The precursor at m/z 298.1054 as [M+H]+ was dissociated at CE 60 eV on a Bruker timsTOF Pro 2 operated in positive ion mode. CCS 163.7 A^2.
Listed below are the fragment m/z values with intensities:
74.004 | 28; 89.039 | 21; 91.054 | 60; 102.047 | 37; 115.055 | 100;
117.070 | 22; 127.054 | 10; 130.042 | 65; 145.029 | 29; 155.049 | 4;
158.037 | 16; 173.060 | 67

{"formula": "C15H14F3NO2", "smiles": "CCc1ccc2occ(C(=O)N3CC(C(F)(F)F)C3)c2c1", "name": "1-(5-ethyl-1-benzofuran-3-carbonyl)-3-(trifluoromethyl)azetidine"}
